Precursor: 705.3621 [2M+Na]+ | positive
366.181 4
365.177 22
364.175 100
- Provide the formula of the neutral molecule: C18H23N5O2
- MS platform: Bruker timsTOF Pro 2
- Which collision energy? 20/40/60 eV combined
- CCS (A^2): 265.5
